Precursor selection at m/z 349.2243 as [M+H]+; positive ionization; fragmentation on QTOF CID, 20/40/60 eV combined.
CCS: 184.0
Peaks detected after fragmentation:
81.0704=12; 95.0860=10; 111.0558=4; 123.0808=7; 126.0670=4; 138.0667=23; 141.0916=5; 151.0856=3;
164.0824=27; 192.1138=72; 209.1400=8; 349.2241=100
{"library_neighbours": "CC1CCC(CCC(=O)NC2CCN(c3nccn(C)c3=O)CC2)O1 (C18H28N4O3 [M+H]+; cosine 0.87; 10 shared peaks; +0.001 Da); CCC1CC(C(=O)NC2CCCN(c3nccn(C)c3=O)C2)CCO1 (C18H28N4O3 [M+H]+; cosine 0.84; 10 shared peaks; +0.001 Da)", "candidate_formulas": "C18H28N4O3 (+2.5 ppm), C13H28F4N4O2 (+6.3 ppm), C23H28N2O (-9.0 ppm), C16H27F3N4O (+9.6 ppm); 21 CHNOPSFCl formulas within 10 ppm", "formula": "C18H28N4O3", "precursor_ion": "C18H29N4O3+", "fragments": "192.1138 C10H14N3O+; 164.0824 C8H10N3O+; 138.0667 C6H8N3O+", "groups": "amide; piperidine", "smiles": "CC1CCC(CCC(=O)NC2CCCN(c3nccn(C)c3=O)C2)O1"}
